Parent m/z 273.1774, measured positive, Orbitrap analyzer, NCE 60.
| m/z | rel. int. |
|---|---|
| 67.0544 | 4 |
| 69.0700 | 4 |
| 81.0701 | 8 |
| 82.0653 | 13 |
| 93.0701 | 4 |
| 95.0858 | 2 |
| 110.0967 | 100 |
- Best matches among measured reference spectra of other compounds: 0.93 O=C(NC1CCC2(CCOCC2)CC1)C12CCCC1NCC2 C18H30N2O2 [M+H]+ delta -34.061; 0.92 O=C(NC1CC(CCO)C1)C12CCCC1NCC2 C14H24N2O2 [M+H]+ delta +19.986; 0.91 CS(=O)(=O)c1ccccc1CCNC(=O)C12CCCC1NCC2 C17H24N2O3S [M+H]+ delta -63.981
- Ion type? [M+H]+
- Which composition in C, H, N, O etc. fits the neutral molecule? C14H22F2N2O
- Key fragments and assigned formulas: 110.0967 C7H12N+; 93.0701 C7H9+; 82.0653 C5H8N+; 81.0701 C6H9+; 69.0700 C5H9+; 67.0544 C5H7+
- Putative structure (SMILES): CC1(CNC(=O)C23CCCC2NCC3)CC(F)(F)C1
